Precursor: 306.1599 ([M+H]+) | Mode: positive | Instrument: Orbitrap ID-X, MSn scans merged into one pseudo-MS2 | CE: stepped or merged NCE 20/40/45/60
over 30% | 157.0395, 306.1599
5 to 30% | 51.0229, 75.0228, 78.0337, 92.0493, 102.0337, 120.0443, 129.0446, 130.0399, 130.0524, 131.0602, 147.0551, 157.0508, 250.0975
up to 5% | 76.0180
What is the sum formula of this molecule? C19H19N3O
Sum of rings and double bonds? 12
Connectivity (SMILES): CCCCc1ccc(NC(=O)c2ccc3nccnc3c2)cc1
